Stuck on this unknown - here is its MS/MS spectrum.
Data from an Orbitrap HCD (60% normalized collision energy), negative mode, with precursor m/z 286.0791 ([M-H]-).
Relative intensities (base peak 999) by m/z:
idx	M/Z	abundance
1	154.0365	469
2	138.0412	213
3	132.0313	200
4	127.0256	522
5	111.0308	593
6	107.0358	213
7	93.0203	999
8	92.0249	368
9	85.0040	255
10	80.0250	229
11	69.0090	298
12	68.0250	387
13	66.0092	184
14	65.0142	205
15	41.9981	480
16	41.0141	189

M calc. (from [M-H]-): 286.0791 + 1.0073 = 287.0864 Da
Candidates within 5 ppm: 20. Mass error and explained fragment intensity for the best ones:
C9H13N5O6 -0.7 ppm, 100%
C10H17N5OS2 -3.7 ppm, 96%
C10H14FN5O2S +4.0 ppm, 96%
The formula C9H13N5O6 best accounts for the observed fragments, at -0.7 ppm and RDBE 6.
Consistent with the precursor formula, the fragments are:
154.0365 C4H4N5O2-, loss of an anhydropentose (C5H8O4)
132.0313 C5H2N5-, loss of C4H10O6
111.0308 C3H3N4O-, loss of C6H9NO5
107.0358 C4H3N4-, loss of C5H9NO6
93.0203 C3HN4-, loss of C6H11NO6
92.0249 C4H2N3-, loss of C5H10N2O6
80.0250 C3H2N3-, loss of C6H10N2O6
41.9981 CNO-, loss of C8H12N4O5
Fragment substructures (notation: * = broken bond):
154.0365 *Nc1ncnc(N)c1[N+](=O)[O-]
107.0358 *Nc1ncnc(N)c1*
92.0249 *c1ncnc(N)c1*
Which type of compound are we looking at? Organooxygen compounds / Carbohydrates and carbohydrate conjugates
Thus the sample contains Clitocine (C9H13N5O6), drawn as Nc1ncnc(NC2OC(CO)C(O)C2O)c1[N+](=O)[O-].
